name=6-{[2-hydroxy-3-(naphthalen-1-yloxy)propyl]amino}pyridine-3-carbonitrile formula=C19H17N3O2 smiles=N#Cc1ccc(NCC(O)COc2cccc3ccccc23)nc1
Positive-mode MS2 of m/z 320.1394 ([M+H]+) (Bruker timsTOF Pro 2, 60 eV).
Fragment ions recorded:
76.0192 / 143 [C5H2N+]
78.0351 / 80 [C5H4N+]
92.0370 / 59 [C5H4N2+]
103.0300 / 789 [C6H3N2+]
105.0457 / 153 [C6H5N2+]
115.0565 / 65 [C9H7+]
127.0551 / 367 [C10H7+]
128.0628 / 130 [C10H8+]
129.0701 / 71 [C10H9+]
132.0560 / 1000 [C7H6N3+]
144.0563 / 353 [C8H6N3+]
153.0710 / 161 [C12H9+]
154.0785 / 136 [C12H10+]
155.0872 / 76 [C12H11+]
158.0714 / 127 [C9H8N3+]
165.0702 / 61 [C13H9+]
